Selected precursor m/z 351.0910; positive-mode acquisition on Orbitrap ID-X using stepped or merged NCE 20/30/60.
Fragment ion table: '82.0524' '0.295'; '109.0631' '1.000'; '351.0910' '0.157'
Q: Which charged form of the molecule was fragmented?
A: [M+H]+
Q: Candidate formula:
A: C18H14N4O2S
Q: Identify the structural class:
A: Biphenyls and derivatives
Q: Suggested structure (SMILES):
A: N#Cc1ccc(-c2ccc(S(=O)(=O)Nc3cccc(N)n3)cc2)cc1
